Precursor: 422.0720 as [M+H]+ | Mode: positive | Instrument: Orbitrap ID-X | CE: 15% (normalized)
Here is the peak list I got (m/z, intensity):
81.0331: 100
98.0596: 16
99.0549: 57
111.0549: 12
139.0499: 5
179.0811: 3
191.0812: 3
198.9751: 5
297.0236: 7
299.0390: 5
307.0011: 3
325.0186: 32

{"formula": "C18H20BrN3O4", "smiles": "CC(CC(=O)NCc1ccco1)=NNC(=O)COc1ccc(C)cc1Br"}
